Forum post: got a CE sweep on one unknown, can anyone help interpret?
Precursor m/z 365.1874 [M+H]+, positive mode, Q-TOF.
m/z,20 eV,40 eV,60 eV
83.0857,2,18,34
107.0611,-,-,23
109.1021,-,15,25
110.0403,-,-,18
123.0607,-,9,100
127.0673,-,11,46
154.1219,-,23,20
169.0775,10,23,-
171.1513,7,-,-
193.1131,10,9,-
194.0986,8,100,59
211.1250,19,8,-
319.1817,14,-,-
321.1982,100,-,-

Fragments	321.1982 C18H26FN2O2+, 319.1817 C18H24FN2O2+, 211.1250 C11H16FN2O+, 194.0986 C11H13FNO+, 193.1131 C11H14FN2+, 169.0775 C8H10FN2O+, 154.1219 C9H16NO+, 127.0673 C6H8FN2+
Formula	C19H25FN2O4
Smiles	O=C(C)Nc1ccc(F)c(NC(=O)C(C)(CC(=O)O)C2CCCCC2)c1
